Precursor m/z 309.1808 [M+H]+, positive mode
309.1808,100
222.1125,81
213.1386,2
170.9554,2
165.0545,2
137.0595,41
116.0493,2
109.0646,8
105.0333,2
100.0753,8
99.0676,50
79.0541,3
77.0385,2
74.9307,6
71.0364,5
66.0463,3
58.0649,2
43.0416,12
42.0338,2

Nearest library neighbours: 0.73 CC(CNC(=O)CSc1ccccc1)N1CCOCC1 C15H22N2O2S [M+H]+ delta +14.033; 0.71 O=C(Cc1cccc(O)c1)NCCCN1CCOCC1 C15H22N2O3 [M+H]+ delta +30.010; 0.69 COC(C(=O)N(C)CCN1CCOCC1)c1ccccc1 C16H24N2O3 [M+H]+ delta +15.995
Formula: C16H24N2O4
Hydrogen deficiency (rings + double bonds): 6
Which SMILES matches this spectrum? COc1ccc(OCC(=O)NCCCN2CCOCC2)cc1
Instrument: Orbitrap ID-X, MSn scans merged into one pseudo-MS2
Collision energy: NCE 15/20/30/40/60 merged
